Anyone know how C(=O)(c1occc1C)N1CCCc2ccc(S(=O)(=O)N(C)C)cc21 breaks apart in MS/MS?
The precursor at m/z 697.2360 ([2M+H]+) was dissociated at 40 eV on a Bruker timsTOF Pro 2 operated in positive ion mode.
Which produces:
349.122 100 C17H21N2O4S+
267.078 8
240.104 2
267.084 2
CCS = 249.2
